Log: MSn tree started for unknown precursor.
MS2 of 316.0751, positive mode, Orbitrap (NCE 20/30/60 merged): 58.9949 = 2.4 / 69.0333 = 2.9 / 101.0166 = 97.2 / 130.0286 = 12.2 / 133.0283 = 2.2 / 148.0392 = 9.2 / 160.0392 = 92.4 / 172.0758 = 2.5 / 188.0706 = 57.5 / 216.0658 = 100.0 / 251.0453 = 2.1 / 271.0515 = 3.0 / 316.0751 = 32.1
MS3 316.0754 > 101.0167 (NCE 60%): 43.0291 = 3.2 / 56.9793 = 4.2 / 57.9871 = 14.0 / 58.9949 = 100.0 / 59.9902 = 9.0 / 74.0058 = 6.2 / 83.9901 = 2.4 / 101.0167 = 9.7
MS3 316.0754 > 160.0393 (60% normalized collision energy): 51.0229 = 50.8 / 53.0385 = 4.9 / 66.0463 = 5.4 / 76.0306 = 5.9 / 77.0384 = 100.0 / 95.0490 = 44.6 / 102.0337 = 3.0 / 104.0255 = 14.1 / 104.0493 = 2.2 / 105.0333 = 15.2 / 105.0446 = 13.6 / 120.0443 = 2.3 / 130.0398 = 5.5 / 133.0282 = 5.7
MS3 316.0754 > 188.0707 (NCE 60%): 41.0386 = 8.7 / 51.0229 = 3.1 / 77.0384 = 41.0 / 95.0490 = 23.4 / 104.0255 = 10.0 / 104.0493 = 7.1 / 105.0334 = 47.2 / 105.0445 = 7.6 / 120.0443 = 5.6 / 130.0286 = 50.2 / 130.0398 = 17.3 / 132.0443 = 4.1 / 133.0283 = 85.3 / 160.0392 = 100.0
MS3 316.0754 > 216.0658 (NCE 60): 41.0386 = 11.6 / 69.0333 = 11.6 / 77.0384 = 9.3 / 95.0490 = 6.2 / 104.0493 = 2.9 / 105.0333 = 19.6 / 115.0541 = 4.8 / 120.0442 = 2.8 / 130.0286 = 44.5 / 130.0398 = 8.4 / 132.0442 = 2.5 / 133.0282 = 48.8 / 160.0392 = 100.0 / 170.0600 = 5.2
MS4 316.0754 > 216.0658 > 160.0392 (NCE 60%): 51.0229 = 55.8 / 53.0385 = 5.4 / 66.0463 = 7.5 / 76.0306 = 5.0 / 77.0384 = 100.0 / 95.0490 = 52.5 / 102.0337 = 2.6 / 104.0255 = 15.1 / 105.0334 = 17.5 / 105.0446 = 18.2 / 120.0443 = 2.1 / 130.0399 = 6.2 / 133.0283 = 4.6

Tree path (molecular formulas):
C15H14N3O3S+ -(C12H9NO3)-> C3H5N2S+
C15H14N3O3S+ -(C6H8N2OS)-> C9H6NO2+
C15H14N3O3S+ -(C4H4N2OS)-> C11H10NO2+
C15H14N3O3S+ -(C3H4N2S)-> C12H10NO3+ -(C3H4O)-> C9H6NO2+
- What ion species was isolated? [M+H]+
- Formula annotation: C15H13N3O3S
- SMILES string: O=C(CCCN1C(=O)c2ccccc2C1=O)Nc1nccs1
